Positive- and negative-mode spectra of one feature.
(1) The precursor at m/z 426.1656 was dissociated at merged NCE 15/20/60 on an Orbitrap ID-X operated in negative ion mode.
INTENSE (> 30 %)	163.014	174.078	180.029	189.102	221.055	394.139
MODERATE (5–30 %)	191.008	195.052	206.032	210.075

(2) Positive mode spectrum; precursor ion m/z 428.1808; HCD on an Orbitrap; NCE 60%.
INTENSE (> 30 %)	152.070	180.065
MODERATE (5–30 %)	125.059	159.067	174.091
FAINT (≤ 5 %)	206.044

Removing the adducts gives 427.1729 from 426.1656 as [M-H]-, 427.1735 from 428.1808 as [M+H]+.
formula: C22H25N3O6
fragments: from the [M-H]- precursor, 394.139 C21H20N3O5-, 221.055 C10H9N2O4-, 210.075 C10H12NO4-, 195.052 C9H9NO4-, 189.102 C11H13N2O-
class: Benzoic acids and derivatives
smiles: COC(=O)c1cc(OC)c(OC)cc1NC(=O)NCCc1c[nH]c2ccc(OC)cc12
